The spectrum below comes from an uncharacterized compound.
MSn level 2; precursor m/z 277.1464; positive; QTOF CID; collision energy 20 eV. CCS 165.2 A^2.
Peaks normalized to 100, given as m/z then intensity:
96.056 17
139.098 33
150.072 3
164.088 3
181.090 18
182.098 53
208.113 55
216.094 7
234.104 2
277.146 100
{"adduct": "[M+H]+", "formula": "C14H17FN4O", "smiles": "CC(c1nnc[nH]1)N1CCOC(c2cccc(F)c2)C1"}
